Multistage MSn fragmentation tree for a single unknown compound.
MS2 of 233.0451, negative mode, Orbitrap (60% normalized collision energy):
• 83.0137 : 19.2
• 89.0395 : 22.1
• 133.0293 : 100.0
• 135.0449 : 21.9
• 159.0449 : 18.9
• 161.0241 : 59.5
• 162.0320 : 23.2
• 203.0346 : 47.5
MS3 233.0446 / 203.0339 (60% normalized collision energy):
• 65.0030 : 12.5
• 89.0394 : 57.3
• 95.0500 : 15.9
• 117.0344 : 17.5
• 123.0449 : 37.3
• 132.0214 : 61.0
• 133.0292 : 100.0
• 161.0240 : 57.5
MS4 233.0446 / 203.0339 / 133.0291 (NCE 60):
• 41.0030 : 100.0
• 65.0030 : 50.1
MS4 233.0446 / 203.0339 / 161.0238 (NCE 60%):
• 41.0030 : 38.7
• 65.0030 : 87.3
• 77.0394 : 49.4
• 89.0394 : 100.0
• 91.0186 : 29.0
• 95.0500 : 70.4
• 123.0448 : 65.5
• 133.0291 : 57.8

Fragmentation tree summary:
C12H9O5-, minus CH2O gives C11H7O4-, minus C3H2O2 gives C8H5O2-
C12H9O5-, minus CH2O gives C11H7O4-, minus C2H2O gives C9H5O3-
- which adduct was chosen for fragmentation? [M-H]-
- Based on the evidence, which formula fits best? C12H10O5
- What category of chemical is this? Coumarins and derivatives / Hydroxycoumarins
- Any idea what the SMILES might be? CC(=O)c1cc2c(CO)cc(O)cc2oc1=O
- Proposed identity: Armillarisin A
